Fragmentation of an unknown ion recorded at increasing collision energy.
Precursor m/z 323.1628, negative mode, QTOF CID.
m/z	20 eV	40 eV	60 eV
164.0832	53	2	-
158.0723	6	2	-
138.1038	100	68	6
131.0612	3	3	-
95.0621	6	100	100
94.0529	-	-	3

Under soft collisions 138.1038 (C7H12N3-) leads; under hard collisions 95.0621 (C5H7N2-) leads.
Q: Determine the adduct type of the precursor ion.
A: [M-H]-
Q: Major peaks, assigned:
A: 164.0832 C8H10N3O-; 138.1038 C7H12N3-; 95.0621 C5H7N2-
Q: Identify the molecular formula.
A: C17H20N6O
Q: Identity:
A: 3-[1-(5-methyl-1H-pyrazol-3-yl)propan-2-yl]-1-(1-phenyl-1H-pyrazol-4-yl)urea
Q: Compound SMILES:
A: c1(CC(C)NC(=O)Nc2cnn(-c3ccccc3)c2)cc(C)[nH]n1
